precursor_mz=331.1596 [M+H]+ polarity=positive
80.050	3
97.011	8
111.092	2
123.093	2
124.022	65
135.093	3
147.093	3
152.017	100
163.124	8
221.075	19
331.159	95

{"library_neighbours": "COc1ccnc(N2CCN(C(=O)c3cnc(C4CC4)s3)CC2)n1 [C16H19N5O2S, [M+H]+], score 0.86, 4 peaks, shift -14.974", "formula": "C17H22N4OS", "smiles": "Cc1nn(C)c(C)c1C1CCCN1C(=O)c1cnc(C2CC2)s1", "name": "2-cyclopropyl-5-[2-(1,3,5-trimethyl-1H-pyrazol-4-yl)pyrrolidine-1-carbonyl]-1,3-thiazole", "instrument": "Bruker timsTOF Pro 2", "collision_energy": "stepped 20/40/60 eV", "ccs": "183.9"}
